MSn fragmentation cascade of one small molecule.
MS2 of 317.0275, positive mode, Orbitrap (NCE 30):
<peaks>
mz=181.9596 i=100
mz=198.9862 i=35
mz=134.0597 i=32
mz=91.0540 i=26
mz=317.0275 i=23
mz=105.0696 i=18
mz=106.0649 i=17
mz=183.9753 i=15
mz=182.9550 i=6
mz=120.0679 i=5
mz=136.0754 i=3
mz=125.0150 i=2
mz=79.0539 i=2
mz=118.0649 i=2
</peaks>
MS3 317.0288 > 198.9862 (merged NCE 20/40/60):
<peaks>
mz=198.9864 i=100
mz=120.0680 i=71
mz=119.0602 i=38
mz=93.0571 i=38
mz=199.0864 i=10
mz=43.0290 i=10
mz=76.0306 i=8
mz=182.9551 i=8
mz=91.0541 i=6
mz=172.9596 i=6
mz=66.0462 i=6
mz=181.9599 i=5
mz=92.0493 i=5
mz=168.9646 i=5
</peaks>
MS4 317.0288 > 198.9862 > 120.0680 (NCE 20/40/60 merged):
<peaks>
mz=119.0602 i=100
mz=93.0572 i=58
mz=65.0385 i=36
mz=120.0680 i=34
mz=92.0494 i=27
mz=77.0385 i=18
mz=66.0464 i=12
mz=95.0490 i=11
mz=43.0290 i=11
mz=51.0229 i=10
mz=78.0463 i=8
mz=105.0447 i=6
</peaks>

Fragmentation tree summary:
C15H14BrN2O+ -(C8H6O)-> C7H8BrN2+ -(Br)-> C7H8N2+
Question: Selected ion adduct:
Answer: [M+H]+
Question: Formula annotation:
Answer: C15H13BrN2O
Question: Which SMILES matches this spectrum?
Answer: O=C(Cc1ccccc1)NN=Cc1ccc(Br)cc1
